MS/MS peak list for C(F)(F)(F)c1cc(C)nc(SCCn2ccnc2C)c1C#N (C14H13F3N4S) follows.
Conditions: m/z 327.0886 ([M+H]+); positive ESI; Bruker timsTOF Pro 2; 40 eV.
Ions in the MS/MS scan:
over 30%: m/z 187.048 [C8H6F3N2+], 245.036 [C10H8F3N2S+]
5 to 30%: m/z 205.024 [C10H6FN2S+], 211.048, 218.024 [C9H7F3NS+], 219.021 [C8H6F3N2S+], 225.029 [C10H7F2N2S+], 247.032
up to 5%: m/z 83.060 [C4H7N2+], 201.064
